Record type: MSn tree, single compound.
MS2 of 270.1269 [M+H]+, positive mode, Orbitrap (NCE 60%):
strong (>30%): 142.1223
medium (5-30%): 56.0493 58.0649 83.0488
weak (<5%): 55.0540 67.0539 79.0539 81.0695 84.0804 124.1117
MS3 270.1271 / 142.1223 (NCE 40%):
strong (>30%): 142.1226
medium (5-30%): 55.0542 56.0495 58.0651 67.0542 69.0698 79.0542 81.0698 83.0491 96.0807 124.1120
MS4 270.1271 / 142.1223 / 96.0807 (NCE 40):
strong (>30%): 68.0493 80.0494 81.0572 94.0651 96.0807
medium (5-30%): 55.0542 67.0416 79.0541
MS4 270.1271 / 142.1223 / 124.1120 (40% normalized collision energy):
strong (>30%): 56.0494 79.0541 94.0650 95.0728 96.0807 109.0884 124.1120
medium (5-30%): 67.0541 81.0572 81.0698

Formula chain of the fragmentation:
C12H20N3O2S+, minus C4H4N2OS gives C8H16NO+, minus C2H6O gives C6H10N+
C12H20N3O2S+, minus C4H4N2OS gives C8H16NO+, minus H2O gives C8H14N+
1. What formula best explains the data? C12H19N3O2S
2. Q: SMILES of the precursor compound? CC(C(=O)Nc1nccs1)N1CCC(CO)CC1
